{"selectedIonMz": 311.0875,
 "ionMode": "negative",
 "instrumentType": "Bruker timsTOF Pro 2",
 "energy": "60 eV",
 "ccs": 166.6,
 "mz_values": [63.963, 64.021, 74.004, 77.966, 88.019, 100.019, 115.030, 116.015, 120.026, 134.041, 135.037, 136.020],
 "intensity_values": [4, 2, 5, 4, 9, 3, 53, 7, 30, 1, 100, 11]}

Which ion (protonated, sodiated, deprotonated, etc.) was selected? [M-H]-. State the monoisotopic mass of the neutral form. 312.0944. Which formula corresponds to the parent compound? C14H17FN2O3S. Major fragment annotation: 120.026 C7H3FN-, 100.019 C7H2N-, 77.966 NO2S-, 63.963 O2S-. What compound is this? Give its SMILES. CC1(CO)CCCC1NS(=O)(=O)c1cccc(F)c1C#N.
